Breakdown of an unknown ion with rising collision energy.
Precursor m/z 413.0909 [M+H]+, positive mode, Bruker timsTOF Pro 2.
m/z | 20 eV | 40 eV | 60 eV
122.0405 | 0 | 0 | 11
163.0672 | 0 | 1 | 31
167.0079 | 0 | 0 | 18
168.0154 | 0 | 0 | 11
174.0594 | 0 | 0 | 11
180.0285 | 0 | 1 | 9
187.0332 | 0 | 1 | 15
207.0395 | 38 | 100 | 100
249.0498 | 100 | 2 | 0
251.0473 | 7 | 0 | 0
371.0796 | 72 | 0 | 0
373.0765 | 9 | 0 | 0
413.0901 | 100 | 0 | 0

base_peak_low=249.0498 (C12H10FN2OS+); base_peak_high=207.0395 (C10H8FN2S+)
Which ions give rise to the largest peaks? 371.0796 C18H16FN4S2+, 249.0498 C12H10FN2OS+, 207.0395 C10H8FN2S+, 122.0405 C7H5FN+. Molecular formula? C20H17FN4OS2. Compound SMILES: CC(=O)N(c1nc(CSc2nc(C)cc(C)c2C#N)cs1)c1ccccc1F.
